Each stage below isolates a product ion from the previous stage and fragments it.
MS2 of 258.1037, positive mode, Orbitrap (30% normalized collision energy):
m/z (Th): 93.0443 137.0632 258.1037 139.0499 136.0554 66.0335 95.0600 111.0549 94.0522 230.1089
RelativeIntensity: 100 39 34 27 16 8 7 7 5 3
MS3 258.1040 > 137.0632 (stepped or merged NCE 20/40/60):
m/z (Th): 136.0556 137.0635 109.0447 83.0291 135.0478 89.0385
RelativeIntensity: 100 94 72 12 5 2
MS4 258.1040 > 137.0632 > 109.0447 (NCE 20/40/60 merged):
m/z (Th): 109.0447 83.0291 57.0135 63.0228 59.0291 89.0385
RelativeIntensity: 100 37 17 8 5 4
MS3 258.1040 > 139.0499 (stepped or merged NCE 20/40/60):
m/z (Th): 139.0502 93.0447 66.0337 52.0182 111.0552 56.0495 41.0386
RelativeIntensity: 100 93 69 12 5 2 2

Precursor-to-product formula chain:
C14H13FN3O+ -(C6H5N2O)-> C8H8FN+ -(CH2N)-> C7H6F+
Adduct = [M+H]+
Formula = C14H12FN3O
Smiles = Cc1cc(C(=O)N2CCc3cc(F)ccc32)ncn1
